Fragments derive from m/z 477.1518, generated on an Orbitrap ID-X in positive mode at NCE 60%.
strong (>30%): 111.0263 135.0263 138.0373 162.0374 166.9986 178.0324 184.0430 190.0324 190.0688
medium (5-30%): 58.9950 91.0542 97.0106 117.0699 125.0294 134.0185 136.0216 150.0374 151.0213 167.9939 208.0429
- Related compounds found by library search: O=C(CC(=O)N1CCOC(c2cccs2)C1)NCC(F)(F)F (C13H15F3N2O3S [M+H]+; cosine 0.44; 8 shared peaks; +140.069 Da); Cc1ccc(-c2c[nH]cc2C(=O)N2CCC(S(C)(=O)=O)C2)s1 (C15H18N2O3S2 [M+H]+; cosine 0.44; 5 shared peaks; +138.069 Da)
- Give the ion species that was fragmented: [M+H]+
- Molecular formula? C23H28N2O5S2
- Annotate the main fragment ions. 190.0324 C10H8NOS+; 178.0324 C9H8NOS+; 166.9986 C8H7S2+; 138.0373 C7H8NS+; 111.0263 C6H7S+
- Which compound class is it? Carboxylic acids and derivatives / Amino acids, peptides, and analogues
- Any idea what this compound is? Temocapril
- Write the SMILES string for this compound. C1(c2cccs2)CN(CC(=O)O)C(=O)C(NC(CCc2ccccc2)C(=O)OCC)CS1
